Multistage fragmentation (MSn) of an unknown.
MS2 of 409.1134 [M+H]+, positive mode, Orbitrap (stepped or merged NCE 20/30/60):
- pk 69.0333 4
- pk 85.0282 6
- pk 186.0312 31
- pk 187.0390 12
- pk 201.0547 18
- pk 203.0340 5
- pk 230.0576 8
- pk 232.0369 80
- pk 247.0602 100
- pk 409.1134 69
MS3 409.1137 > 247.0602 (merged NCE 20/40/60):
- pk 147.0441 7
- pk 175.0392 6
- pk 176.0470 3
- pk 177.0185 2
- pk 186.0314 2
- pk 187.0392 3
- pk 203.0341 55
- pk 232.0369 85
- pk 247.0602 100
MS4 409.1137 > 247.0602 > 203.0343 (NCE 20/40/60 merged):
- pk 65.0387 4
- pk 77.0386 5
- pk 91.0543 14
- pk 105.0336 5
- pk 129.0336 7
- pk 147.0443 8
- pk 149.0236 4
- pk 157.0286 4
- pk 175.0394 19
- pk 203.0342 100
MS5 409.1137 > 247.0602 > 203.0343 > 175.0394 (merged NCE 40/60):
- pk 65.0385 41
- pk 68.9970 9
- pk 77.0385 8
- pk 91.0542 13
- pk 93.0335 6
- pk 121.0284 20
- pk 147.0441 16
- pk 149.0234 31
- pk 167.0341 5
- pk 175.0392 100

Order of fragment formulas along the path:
C19H21O10+ -(C6H10O5)-> C13H11O5+ -(C2H4O)-> C11H7O4+ -(CO)-> C10H7O3+
{"formula": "C19H20O10", "smiles": "C1(OCc2cc(=O)c3c(OC)c4ccoc4cc3o2)OC(CO)C(O)C(O)C1O", "name": "Khelloside"}
